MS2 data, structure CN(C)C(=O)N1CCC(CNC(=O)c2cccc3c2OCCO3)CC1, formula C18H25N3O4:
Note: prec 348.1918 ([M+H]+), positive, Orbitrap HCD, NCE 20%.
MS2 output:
intense (30-100%): 163.039 [C9H7O3+], 303.134 [C16H19N2O4+], 348.191 [C18H26N3O4+]
moderate (5-30%): 98.096 [C6H12N+]
